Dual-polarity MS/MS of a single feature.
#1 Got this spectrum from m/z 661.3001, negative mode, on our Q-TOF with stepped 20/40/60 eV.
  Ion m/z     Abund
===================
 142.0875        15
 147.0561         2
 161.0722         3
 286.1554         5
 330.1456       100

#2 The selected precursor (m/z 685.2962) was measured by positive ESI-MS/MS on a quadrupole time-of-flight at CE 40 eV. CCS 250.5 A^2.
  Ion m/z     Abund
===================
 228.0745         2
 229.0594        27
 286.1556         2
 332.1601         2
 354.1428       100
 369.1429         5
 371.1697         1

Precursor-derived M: 331.1537 from 661.3001 as [2M-H]-; 331.1535 from 685.2962 as [2M+Na]+.
Q: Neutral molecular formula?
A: C17H21N3O4
Q: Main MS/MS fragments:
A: from the [2M-H]- precursor, 330.1456 C17H20N3O4-; 286.1554 C16H20N3O2-; 142.0875 C7H12NO2-
Q: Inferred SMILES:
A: c1cccc2c1n(C)c(=O)n2CC(=O)NC1(C(=O)O)CCCCC1
